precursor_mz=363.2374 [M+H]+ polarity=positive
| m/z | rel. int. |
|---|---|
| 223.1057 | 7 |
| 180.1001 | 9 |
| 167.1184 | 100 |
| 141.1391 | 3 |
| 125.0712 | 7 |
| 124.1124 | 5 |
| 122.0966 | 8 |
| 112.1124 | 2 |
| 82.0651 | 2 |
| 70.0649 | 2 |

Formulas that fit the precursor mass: C17H29F3N4O (+2.1 ppm), C12H30N10OS (-6.5 ppm), C19H32F2O4 (+9.0 ppm); 23 CHNOPSFCl formulas within 10 ppm. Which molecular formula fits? C17H29F3N4O. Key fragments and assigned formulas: 180.1001 C8H13F3N+, 167.1184 C9H15N2O+, 122.0966 C8H12N+. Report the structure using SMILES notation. O=C(NCC1CCN(CC(F)(F)F)CC1)NCC1CCN(C2CC2)C1. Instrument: Bruker timsTOF Pro 2. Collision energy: 40 eV. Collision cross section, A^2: 186.0.
